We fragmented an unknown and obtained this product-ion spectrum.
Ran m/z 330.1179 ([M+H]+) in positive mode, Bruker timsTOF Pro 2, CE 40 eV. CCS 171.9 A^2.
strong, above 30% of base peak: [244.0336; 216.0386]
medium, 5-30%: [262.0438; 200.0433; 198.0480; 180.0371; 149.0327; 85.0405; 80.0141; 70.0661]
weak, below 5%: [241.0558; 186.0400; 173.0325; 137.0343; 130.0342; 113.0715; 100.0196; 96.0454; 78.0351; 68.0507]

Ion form [M+H]+; neutral M computed as 330.1179 - 1.0073 = 329.1106.
Formula: C13H14F3N5O2, +2.0 ppm, RDBE 8 (one of 54 candidates at 10 ppm).
Peak-by-peak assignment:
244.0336 C9H5F3N3O2+, loss of C4H10N2
216.0386 C8H5F3N3O+, loss of C5H10N2O
200.0433 C8H5F3N3+, loss of C5H10N2O2
180.0371 C8H4F2N3+, loss of C5H11FN2O2
149.0327 C5H4F3N2+, loss of C8H11N3O2
85.0405 C3H5N2O+, loss of C10H10F3N3O
70.0661 C4H8N+, loss of C9H7F3N4O2; pyrrolinium (proline/pyrrolidine immonium)
Substructure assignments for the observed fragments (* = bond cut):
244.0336 *C(=O)c1cc(Cn2ccc(C(F)(F)F)n2)on1
216.0386 *c1cc(Cn2ccc(C(F)(F)F)n2)on1
149.0327 *Cn1ccc(C(F)(F)F)n1
Result: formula C13H14F3N5O2, SMILES C(=O)(c1cc(Cn2ccc(C(F)(F)F)n2)on1)N1CCC(N)C1
